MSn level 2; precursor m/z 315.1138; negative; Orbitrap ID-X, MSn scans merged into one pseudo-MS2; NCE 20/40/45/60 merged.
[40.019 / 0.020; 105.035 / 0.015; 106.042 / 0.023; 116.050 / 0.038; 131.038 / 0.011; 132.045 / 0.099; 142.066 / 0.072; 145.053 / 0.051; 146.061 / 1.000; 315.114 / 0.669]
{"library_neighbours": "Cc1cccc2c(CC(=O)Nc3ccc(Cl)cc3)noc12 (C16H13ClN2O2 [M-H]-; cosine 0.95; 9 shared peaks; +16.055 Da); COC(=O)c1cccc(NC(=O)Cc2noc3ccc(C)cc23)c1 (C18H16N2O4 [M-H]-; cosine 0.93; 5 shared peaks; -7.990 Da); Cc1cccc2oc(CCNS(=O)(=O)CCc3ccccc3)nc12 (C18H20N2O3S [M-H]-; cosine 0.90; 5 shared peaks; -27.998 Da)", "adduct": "[M-H]-", "candidate_formulas": "C20H16N2O2 (-0.3 ppm), C13H21F4O2P (-1.4 ppm), C10H25N2O5PS (-3.5 ppm); 27 CHNOPSFCl formulas within 5 ppm", "formula": "C20H16N2O2", "smiles": "Cc1ccc2onc(CC(=O)Nc3ccc4ccccc4c3)c2c1"}
